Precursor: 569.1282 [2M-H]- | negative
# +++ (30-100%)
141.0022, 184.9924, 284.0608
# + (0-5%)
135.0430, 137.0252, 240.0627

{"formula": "C12H15NO5S", "groups": "carboxylic acid; alcohol; sulfonamide; benzene ring", "smiles": "CCC1(O)CN(S(=O)(=O)c2ccc(C(=O)O)cc2)C1", "instrument": "Bruker timsTOF Pro 2", "collision_energy": "40 eV", "ccs": "220.3"}
